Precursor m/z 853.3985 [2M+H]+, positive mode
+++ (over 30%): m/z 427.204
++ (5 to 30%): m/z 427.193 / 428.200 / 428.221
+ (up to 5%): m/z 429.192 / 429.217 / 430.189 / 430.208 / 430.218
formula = C19H30N4O5S
instrument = Bruker timsTOF Pro 2
collision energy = 20 eV
